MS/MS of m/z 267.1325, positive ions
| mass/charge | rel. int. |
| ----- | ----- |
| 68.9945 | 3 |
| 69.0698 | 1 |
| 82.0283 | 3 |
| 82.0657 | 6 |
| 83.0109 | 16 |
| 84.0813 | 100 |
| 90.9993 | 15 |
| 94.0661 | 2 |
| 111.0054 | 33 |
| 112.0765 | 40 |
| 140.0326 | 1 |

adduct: [M+H]+
candidate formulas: C11H17F3N2O2 (+3.8 ppm), C9H22N4OS2 (+6.5 ppm), C13H24ClFS (-7.2 ppm); 15 CHNOPSFCl formulas within 10 ppm
formula: C11H17F3N2O2
fragments: 112.0765 C6H10NO+, 111.0054 C3H2F3O+, 84.0813 C5H10N+
rdbe: 3
smiles: CN(C)C(=O)C1CCCN(C(=O)CC(F)(F)F)C1
instrument: Bruker timsTOF Pro 2
collision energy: 60 eV
